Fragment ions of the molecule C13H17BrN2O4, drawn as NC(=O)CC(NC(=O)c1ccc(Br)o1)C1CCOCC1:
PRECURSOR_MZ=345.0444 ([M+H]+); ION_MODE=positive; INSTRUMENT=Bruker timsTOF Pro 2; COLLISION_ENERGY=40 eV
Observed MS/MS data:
strong (>30%): 91.0551 93.0707 97.0656 172.9234 189.9495
medium (5-30%): 77.0391 139.0755
CCS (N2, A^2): 170.7
